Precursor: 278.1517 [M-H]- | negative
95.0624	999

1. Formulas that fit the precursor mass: C14H21N3O3 (+2.5 ppm), C14H24ClF2N (+8.7 ppm), C11H25N3O3S (-9.6 ppm); 11 CHNOPSFCl formulas within 10 ppm
2. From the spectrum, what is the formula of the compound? C14H21N3O3
3. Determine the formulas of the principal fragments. 95.0624 C5H7N2-
4. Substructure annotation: carboxylic acid; amide; pyrazole
5. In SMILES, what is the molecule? Cc1cc(C)n(CC(C)CNC(=O)C2(C(=O)O)CC2)n1
6. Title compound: 1-{[3-(3,5-dimethyl-1H-pyrazol-1-yl)-2-methylpropyl]carbamoyl}cyclopropane-1-carboxylic acid
7. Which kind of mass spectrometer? Bruker timsTOF Pro 2
8. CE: 60 eV
9. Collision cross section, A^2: 171.5
